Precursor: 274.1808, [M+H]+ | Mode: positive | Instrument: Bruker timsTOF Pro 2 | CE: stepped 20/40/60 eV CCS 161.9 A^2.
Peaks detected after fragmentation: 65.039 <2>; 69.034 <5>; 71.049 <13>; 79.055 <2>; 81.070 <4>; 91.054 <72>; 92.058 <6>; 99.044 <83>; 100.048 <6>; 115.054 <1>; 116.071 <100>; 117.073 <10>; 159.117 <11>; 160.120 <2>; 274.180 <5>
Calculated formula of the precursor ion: C17H24NO2+
Which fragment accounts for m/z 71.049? C4H7O+
Assign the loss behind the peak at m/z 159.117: C5H9NO2
Composition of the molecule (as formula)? C17H23NO2
Any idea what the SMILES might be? O=C(NC1(Cc2ccccc2)CCCC1)C1CCOC1
